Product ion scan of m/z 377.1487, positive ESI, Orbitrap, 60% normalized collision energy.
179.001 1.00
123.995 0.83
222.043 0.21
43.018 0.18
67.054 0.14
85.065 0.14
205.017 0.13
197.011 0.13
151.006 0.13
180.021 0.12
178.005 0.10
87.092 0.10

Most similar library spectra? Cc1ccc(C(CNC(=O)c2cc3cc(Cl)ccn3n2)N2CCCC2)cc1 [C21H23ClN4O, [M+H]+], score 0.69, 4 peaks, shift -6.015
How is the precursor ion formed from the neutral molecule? [M+H]+
Formula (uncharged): C17H21ClN6O2
Annotated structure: C1(CN2CCN(C(=O)c3cc(Cl)ccc3-n3cnnn3)CC2)CCCO1
